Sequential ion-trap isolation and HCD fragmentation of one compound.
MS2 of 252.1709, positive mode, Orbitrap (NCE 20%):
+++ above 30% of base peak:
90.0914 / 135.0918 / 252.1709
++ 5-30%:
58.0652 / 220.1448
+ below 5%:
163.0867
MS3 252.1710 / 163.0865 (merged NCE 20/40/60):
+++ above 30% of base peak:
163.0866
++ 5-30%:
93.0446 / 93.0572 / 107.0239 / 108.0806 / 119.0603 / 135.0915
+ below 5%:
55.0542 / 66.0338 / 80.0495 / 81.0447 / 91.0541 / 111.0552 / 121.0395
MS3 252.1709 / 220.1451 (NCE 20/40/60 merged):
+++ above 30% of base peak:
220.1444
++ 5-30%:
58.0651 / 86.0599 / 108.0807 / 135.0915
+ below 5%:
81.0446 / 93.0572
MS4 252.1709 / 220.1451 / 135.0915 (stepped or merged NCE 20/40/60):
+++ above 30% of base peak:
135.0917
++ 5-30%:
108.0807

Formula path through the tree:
C13H22N3O2+, minus C4H11NO gives C9H11N2O+
C13H22N3O2+, minus CH4O gives C12H18N3O+, minus C4H7NO gives C8H11N2+
{"adduct": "[M+H]+", "formula": "C13H21N3O2", "smiles": "COCCN(C)C(=O)C1CC(C)Cc2cn[nH]c21"}
